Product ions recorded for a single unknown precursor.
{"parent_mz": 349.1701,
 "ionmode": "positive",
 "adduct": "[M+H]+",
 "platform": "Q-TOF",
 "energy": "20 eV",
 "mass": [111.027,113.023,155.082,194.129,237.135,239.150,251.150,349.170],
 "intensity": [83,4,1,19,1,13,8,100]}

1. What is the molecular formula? C17H24N4O2S
2. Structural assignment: Cc1cnn(CC2CN(CC(=O)NCc3ccc(C)s3)CCO2)c1
